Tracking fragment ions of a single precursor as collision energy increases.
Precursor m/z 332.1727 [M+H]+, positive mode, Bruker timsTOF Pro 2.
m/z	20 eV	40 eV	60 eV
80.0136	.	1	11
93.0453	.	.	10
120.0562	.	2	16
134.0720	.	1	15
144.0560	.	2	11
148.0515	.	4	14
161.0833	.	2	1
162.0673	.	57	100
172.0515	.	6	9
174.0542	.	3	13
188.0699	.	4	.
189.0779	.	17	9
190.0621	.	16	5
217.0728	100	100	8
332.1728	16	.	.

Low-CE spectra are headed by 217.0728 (C10H9N4O2+); high-CE spectra are headed by 162.0673 (C8H8N3O+).
{"fragments": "217.0728 C10H9N4O2+; 189.0779 C9H9N4O+; 162.0673 C8H8N3O+; 148.0515 C7H6N3O+; 144.0560 C8H6N3+; 134.0720 C7H8N3+; 120.0562 C6H6N3+; 80.0136 C4H2NO+", "formula": "C16H21N5O3", "smiles": "CCc1c(C(=O)N2CC(C)OC(C)C2)cnn1-c1ccc(=O)[nH]n1"}
